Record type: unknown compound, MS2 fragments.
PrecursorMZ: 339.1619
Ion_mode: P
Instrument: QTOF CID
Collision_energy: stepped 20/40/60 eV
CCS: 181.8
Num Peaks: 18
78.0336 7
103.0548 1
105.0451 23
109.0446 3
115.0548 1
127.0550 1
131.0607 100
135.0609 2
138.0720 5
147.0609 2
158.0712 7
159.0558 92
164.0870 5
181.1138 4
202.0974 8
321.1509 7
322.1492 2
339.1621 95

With [M+H]+ as the ion type, we get M = 339.1619 - 1.0073 = 338.1546.
49 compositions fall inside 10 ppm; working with C19H19FN4O (+1.0 ppm; RDBE 12).
Interpreting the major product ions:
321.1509 C19H18FN4+, loss of water (H2O)
202.0974 C11H12N3O+, loss of C8H8FN
181.1138 C10H14FN2+, loss of C9H6N2O
164.0870 C10H11FN+, loss of C9H9N3O
159.0558 C9H7N2O+, loss of C10H13FN2
158.0712 C9H8N3+, loss of C10H12FNO
138.0720 C8H9FN+, loss of C11H11N3O
131.0607 C8H7N2+, loss of C11H13FN2O
105.0451 C6H5N2+, loss of C13H15FN2O
Result: 1-[2-(3-fluorophenyl)piperazin-1-yl]-2-{imidazo[1,2-a]pyridin-2-yl}ethan-1-one | C19H19FN4O | O=C(Cc1cn2ccccc2n1)N1CCNCC1c1cccc(F)c1
